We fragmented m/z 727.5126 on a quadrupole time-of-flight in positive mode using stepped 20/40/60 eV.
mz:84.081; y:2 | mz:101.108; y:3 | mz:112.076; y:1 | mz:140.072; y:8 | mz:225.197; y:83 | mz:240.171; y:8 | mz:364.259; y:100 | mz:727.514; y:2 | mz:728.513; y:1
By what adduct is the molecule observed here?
[2M+H]+
From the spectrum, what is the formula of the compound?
C20H33N3O3
Determine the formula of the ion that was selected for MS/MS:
C40H67N6O6+
What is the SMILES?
CC1CN(C(=O)C2CCNC(=O)CC2)CC1NC(=O)CC1CCCCC1
